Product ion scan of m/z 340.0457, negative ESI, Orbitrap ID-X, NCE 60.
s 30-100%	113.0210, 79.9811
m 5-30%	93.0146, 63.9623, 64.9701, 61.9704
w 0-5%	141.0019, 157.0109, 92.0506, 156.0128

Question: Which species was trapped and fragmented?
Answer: [M-H]-
Question: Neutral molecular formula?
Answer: C15H13F2NO4S
Question: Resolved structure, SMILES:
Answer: CC(NS(=O)(=O)c1cccc(C(=O)O)c1)c1cc(F)ccc1F
